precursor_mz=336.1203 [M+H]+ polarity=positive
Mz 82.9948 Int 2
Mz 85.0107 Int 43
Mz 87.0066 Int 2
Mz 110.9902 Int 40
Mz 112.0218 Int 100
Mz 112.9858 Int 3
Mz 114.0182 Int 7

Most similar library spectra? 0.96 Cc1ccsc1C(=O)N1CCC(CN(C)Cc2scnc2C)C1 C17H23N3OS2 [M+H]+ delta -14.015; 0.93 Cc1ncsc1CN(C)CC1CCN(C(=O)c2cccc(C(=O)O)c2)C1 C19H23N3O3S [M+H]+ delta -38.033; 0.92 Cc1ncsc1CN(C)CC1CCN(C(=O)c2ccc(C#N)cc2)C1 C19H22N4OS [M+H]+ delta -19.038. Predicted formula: C16H21N3OS2. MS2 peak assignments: 112.0218 C5H6NS+; 110.9902 C5H3OS+; 85.0107 C4H5S+. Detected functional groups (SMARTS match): amide; tertiary amine; pyrrolidine; thiophene; thiazole. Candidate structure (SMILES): Cc1ncsc1CN(C)CC1CCN(C(=O)c2cccs2)C1. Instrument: Bruker timsTOF Pro 2. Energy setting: 60 eV. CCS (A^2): 172.9.
